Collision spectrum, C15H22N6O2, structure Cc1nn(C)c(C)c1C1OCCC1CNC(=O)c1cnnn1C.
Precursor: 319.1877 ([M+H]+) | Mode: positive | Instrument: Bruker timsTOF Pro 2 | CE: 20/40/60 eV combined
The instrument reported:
82.0288 -> I=50
83.0492 -> I=57
111.0921 -> I=100
139.0621 -> I=18
181.1344 -> I=34
193.1342 -> I=19
209.1043 -> I=24
319.1883 -> I=30
CCS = 168.7
